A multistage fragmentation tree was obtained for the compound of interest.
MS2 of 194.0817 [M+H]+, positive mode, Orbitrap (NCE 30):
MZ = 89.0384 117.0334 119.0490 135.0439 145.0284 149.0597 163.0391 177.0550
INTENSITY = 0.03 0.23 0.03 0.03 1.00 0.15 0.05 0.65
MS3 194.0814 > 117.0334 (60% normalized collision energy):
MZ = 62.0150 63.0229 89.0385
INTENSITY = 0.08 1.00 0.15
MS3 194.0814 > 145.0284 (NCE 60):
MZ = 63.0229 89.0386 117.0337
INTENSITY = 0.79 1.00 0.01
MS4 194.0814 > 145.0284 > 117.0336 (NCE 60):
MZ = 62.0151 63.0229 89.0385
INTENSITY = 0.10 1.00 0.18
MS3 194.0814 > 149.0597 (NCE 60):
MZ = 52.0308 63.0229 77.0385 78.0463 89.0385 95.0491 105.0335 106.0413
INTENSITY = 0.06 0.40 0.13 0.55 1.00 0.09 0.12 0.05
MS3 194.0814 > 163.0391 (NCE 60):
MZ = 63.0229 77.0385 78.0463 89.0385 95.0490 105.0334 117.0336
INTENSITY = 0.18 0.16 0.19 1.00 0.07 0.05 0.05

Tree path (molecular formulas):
C10H12NO3+ -(C2H7NO2)-> C8H5O+
C10H12NO3+ -(CH7NO)-> C9H5O2+ -(CO)-> C8H5O+
C10H12NO3+ -(CH3NO)-> C9H9O2+
C10H12NO3+ -(CH5N)-> C9H7O3+
formula	C10H11NO3
smiles	COc1cc(C=CC(N)=O)ccc1O
name	Ferulamide
reported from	Hypecoum imberbe
